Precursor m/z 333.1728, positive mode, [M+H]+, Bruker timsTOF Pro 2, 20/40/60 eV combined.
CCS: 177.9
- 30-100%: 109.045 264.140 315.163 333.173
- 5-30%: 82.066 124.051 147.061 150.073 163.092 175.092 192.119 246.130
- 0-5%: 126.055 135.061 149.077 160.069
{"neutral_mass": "332.1649", "precursor_ion": "C17H22FN4O2+", "fragments": "315.163 C17H20FN4O+, 264.140 C15H19FNO2+, 109.045 C7H6F+", "neutral_losses": "H2O (water) to 315.163", "diagnostic_ions": "109.045 = fluorobenzyl", "formula": "C17H21FN4O2", "rdbe": "9", "groups": "amide; alcohol; benzene ring; piperidine; aryl fluoride", "smiles": "O=C(CCn1cncn1)N1CCC(O)(Cc2cccc(F)c2)CC1"}
